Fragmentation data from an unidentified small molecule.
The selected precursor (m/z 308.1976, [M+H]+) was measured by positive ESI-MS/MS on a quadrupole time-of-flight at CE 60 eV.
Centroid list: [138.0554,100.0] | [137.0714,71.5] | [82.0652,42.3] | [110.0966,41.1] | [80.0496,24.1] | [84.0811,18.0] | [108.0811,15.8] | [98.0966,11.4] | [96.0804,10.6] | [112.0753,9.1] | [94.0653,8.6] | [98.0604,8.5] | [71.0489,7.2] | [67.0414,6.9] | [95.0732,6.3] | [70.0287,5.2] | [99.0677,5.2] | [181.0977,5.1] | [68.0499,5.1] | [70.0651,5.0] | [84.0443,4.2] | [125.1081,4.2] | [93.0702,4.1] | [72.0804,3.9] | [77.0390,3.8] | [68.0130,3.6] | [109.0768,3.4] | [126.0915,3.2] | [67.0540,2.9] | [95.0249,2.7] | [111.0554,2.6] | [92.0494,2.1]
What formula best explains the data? C16H25N3O3
Proper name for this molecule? 3-[(4aS,8aR)-6-ethyl-octahydro-2H-pyrido[4,3-b][1,4]oxazine-4-carbonyl]-5-propyl-1,2-oxazole
Which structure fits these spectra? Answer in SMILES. CCCc1cc(C(=O)N2CCOC3CCN(CC)CC32)no1
